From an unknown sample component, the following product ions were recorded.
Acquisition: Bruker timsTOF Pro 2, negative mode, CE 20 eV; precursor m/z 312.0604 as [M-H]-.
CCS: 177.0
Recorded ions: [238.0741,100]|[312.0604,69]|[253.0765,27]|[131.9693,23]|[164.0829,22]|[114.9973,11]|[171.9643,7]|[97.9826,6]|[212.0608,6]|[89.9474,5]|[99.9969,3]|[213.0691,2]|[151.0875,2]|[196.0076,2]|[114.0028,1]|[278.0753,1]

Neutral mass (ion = [M-H]-): 312.0604 + 1.0073 = 313.0677 Da.
10 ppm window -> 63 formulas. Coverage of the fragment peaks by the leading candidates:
C8H16FN5O3S2 -0.6 ppm, 99%
C9H20N3O3PS2 -2.2 ppm, 99%
C11H15N5O2S2 +3.1 ppm, 100%
Fragment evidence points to C11H15N5O2S2; deviation +3.1 ppm, 7 rings plus double bonds.
Which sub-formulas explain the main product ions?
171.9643 C4H2N3OS2-, loss of C7H12N2O
131.9693 C2H2N3S2-, loss of C9H12N2O2
99.9969 C2H2N3S-, loss of C9H12N2O2S
97.9826 C2N3S-, loss of C9H14N2O2S
Q: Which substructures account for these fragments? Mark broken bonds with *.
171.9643 *C(=O)CSc1nnc(N)s1
131.9693 *Sc1nnc(N)s1
99.9969 *c1nnc(N)s1
97.9826 *c1nnc(N)s1
In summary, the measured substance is CC(C)(C)c1cc(NC(=O)CSc2nnc(N)s2)on1, of composition C11H15N5O2S2.
